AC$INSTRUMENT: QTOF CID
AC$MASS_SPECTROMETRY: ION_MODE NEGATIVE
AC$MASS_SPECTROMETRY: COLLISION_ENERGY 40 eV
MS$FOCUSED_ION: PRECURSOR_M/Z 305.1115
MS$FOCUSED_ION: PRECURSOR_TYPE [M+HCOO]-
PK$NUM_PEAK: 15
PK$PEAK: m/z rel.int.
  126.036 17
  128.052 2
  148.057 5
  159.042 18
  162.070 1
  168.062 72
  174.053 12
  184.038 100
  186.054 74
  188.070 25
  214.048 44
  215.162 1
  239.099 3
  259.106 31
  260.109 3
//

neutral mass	260.1136
formula	C12H15F3N2O
groups	amide; aniline nitrogen; benzene ring; trifluoromethyl
name	N-ethyl-2-{[2-methyl-3-(trifluoromethyl)phenyl]amino}acetamide
smiles	CCNC(=O)CNc1cccc(C(F)(F)F)c1C
